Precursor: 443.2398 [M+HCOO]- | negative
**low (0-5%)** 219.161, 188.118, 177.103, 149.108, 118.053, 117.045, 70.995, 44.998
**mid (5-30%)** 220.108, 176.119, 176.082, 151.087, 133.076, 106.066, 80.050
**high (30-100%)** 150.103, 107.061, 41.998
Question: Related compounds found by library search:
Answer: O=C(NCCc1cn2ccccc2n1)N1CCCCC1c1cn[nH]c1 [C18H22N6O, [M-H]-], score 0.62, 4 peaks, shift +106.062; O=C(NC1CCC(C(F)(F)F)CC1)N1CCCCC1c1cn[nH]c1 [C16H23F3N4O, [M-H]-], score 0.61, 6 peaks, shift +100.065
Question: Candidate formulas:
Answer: C21H35FN2O2S (+3.2 ppm), C21H30N6O2 (-3.6 ppm), C19H39ClO6 (-4.8 ppm); 29 CHNOPSFCl formulas within 5 ppm
Question: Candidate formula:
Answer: C21H30N6O2
Question: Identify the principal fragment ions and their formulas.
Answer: 176.082 C9H10N3O-, 150.103 C8H12N3-, 133.076 C8H9N2-, 107.061 C6H7N2-, 41.998 CNO-
Question: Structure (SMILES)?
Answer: Cc1cc(N2CCN(C(=O)c3n[nH]c4c3CC(C)OC4C)CC2)nc(C(C)C)n1
Question: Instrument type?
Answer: Orbitrap ID-X
Question: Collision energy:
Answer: 60% (normalized)
